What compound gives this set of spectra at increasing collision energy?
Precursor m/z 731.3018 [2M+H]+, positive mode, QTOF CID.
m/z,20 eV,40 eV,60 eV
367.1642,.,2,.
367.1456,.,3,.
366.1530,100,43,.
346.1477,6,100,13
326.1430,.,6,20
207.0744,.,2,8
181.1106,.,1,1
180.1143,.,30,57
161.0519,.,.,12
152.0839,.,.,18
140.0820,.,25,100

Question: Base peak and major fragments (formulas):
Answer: 346.1477 C17H18F2N5O+; 140.0820 C6H10N3O+
Question: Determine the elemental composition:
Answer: C17H18F3N5O
Question: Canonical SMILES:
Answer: N#Cc1ccc(C(F)(F)F)c(NCCCn2nc3n(c2=O)CCCC3)c1
